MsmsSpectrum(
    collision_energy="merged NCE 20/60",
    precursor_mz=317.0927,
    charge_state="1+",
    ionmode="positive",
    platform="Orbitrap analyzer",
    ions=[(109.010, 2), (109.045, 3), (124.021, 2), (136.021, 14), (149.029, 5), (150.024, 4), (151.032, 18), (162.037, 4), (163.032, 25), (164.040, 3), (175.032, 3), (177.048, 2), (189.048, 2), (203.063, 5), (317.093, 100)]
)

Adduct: [M+H]+
Candidate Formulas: C14H15F3N2OS (-0.9 ppm), C9H21N2O6PS (-1.2 ppm), C10H22FN2O2PS2 (+3.1 ppm), C11H16N4O5S (+4.1 ppm); 35 CHNOPSFCl formulas within 5 ppm
Formula: C14H15F3N2OS
Fragments: 203.063 C11H11N2S+; 164.040 C8H8N2S+; 163.032 C8H7N2S+; 162.037 C9H8NS+; 151.032 C7H7N2S+; 150.024 C7H6N2S+; 136.021 C7H6NS+
Smiles: OC(C1CCN(c2nc3ccccc3s2)CC1)C(F)(F)F
